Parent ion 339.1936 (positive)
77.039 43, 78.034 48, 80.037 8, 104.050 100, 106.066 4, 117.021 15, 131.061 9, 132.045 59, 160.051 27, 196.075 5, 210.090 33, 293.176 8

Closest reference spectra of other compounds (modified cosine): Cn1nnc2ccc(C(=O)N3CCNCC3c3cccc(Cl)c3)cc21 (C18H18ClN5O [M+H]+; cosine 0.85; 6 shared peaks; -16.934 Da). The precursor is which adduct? [M+H]+. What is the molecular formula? C18H22N6O. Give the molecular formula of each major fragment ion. 160.051 C8H6N3O+; 131.061 C8H7N2+; 104.050 C7H6N+; 78.034 C5H4N+; 77.039 C6H5+. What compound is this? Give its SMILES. Cn1nnc2ccc(C(=O)Nc3cc(CC4CCCCC4)n[nH]3)cc21. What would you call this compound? N-[3-(cyclohexylmethyl)-1H-pyrazol-5-yl]-1-methyl-1H-1,2,3-benzotriazole-6-carboxamide. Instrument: Bruker timsTOF Pro 2. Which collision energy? 60 eV. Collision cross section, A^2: 195.8.
